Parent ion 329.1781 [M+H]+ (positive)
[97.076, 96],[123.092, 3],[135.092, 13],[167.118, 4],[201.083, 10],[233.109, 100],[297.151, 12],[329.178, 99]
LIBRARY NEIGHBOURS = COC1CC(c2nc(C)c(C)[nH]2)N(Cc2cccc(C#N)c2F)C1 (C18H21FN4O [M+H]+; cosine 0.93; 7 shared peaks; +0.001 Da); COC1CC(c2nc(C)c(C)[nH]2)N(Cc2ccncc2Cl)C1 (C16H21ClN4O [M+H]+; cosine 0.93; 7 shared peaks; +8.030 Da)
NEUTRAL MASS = 328.1699
FORMULA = C18H21FN4O
SMILES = COC1CC(c2nc(C)c(C)[nH]2)N(Cc2ccc(C#N)c(F)c2)C1
INSTRUMENT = Bruker timsTOF Pro 2
COLLISION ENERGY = 20 eV
CCS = 173.1
